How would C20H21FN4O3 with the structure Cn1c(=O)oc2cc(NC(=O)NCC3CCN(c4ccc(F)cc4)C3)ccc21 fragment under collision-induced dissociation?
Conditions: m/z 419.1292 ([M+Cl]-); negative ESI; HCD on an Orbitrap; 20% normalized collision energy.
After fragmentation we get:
163.0508 100
383.1526 95
419.1290 28
199.0094 8
162.9819 7
